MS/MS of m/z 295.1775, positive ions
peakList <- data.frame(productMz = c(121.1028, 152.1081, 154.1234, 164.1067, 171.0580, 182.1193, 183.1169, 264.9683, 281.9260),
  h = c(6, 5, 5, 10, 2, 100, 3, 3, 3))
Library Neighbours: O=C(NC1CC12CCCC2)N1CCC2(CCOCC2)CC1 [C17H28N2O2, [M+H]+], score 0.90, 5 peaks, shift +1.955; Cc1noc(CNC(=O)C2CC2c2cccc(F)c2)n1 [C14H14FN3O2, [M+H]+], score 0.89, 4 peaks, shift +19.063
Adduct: [M+H]+
Neutral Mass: 294.1692
Formula: C14H22N4O3
Smiles: Cc1nonc1CNC(=O)N1CCC(C2CCOCC2)C1
Instrument: Bruker timsTOF Pro 2
Collision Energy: 20 eV
Ccs: 245.4
